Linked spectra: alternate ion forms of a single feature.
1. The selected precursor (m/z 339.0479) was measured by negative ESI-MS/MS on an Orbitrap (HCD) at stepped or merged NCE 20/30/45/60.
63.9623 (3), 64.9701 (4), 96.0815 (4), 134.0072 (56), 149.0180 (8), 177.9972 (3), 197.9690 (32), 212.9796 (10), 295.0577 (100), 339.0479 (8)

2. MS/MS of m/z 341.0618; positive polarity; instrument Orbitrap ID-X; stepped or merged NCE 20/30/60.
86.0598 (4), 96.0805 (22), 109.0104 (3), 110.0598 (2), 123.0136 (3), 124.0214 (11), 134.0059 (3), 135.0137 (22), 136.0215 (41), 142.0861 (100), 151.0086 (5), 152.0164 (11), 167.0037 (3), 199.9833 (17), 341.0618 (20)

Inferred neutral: 340.0552 from 339.0479 as [M-H]-, 340.0545 from 341.0618 as [M+H]+
FORMULA: C14H16N2O4S2
FRAGMENTS: from the [M-H]- precursor, 295.0577 C13H15N2O2S2-; 212.9796 C7H5N2O2S2-; 197.9690 C7H4NO2S2-; 134.0072 C7H4NS-; 96.0815 C6H10N-
SMILES: CCC1C(C(=O)O)CCN1S(=O)(=O)c1cnc2ccsc2c1
